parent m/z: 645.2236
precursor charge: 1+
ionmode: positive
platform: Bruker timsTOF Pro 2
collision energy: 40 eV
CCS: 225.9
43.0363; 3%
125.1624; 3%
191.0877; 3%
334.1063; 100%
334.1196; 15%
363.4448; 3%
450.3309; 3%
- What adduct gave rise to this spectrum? [2M+Na]+
- Monoisotopic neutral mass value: 311.1169
- So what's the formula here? C15H18FNO5
